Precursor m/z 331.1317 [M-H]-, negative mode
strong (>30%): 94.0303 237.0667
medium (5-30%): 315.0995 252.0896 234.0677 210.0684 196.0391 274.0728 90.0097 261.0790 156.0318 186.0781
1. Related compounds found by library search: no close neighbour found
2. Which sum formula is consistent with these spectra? C18H16N6O
3. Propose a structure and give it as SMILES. Cc1nc(Nc2cccc(Oc3ccccn3)c2)c2cnn(C)c2n1
4. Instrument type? Bruker timsTOF Pro 2
5. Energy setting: 60 eV
6. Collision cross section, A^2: 183.7
